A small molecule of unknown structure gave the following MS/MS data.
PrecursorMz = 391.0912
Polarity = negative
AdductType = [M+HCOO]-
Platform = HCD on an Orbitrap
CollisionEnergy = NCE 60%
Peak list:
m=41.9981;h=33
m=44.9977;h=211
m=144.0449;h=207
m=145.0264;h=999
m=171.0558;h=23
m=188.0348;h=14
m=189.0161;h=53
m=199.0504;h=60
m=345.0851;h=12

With [M+HCOO]- as the ion type, we get M = 391.0912 - 44.9982 = 346.0930.
49 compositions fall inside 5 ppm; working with C18H13F3N2O2 (+0.2 ppm; RDBE 12).
Working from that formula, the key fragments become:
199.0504 C11H7N2O2-, loss of C8H7F3O2
145.0264 C7H4F3-, loss of C12H10N2O4
144.0449 C9H6NO-, loss of C10H8F3NO3
41.9981 CNO-, loss of C18H14F3NO3; cyanate
Proposed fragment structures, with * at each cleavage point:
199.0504 *C(=O)NCc1ccc(-c2ccco2)nc1
145.0264 *c1cccc(C(F)(F)F)c1
144.0449 *c1ccc(-c2ccco2)nc1
It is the C18H13F3N2O2 compound drawn as O=C(NCc1ccc(-c2ccco2)nc1)c1cccc(C(F)(F)F)c1.
